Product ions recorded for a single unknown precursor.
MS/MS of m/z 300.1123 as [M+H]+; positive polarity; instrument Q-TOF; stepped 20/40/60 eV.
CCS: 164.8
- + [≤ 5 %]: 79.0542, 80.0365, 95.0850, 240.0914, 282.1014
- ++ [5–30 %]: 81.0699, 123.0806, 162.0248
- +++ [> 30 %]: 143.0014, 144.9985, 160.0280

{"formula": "C13H18ClN3O3", "smiles": "Cn1cc(Cl)c(C(=O)NC2(CC(=O)O)CCCCC2)n1"}
